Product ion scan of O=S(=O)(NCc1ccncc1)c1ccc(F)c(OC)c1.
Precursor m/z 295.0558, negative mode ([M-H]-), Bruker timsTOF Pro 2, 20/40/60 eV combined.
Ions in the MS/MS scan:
LARGE:
189.0028 [C7H6FO3S-] 295.0564 [C13H12FN2O3S-]
MEDIUM:
64.9704 [HO2S-] 110.0178 [C6H3FO-] 125.0410 [C7H6FO-] 126.0124 169.0074 [C6H5N2O2S-] 215.0629 280.0328 [C12H9FN2O3S-]
SMALL:
63.9629 [O2S-] 138.0364 173.9793 [C6H3FO3S-]
CCS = 165.8
